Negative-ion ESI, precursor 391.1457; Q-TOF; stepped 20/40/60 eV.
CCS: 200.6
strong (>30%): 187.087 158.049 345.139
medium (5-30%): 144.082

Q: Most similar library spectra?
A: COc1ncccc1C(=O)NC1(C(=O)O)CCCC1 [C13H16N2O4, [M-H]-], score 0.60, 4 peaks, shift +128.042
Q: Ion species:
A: [M+HCOO]-
Q: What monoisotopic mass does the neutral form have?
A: 346.1463
Q: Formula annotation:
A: C17H22N4O2S
Q: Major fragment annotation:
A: 345.139 C17H21N4O2S-; 187.087 C11H11N2O-
Q: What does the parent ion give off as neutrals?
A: CH2O2 (formic acid from the adduct) to 345.139
Q: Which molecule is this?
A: N-{2-[4-(3-ethyl-1,2,4-oxadiazol-5-yl)phenyl]ethyl}thiomorpholine-4-carboxamide
Q: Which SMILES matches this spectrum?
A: CCc1noc(-c2ccc(CCNC(=O)N3CCSCC3)cc2)n1
